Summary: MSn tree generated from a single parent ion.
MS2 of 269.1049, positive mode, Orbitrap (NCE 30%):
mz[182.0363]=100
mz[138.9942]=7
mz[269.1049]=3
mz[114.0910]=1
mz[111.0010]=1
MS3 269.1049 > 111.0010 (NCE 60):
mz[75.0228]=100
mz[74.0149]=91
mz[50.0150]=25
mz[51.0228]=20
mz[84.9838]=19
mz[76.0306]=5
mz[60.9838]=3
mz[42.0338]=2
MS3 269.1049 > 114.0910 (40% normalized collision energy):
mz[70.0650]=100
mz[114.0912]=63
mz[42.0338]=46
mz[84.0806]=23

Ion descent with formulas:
C13H18ClN2O2+ -(C7H6ClNO)-> C6H12NO+
Adduct: [M+H]+
What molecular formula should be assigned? C13H17ClN2O2
In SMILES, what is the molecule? O=C(NCCN1CCOCC1)c1ccc(Cl)cc1
Structure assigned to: moclobemide
